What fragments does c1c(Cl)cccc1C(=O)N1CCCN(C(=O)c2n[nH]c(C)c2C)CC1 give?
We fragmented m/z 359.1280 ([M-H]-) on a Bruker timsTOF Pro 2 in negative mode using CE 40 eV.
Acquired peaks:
over 30% at m/z 80.051 [C5H6N-],95.062 [C5H7N2-],164.083 [C8H10N3O-].
5 to 30% at m/z 111.001 [C6H4Cl-],121.076,154.007 [C7H5ClNO-],154.990,237.080 [C12H14ClN2O-].
up to 5% at m/z 178.099 [C9H12N3O-],180.023 [C9H7ClNO-],194.039 [C10H9ClNO-],237.043 [C11H10ClN2O2-].
CCS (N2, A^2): 184.9
